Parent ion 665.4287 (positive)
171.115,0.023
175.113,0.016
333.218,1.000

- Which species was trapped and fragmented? [2M+H]+
- Molecular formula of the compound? C19H28N2O3
- Can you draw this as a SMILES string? O=C(NCc1ccc(OC2CCCC2)cc1)NC1CCC(O)CC1
- Which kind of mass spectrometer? Bruker timsTOF Pro 2
- Which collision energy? 20 eV
- Collision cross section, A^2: 280.2
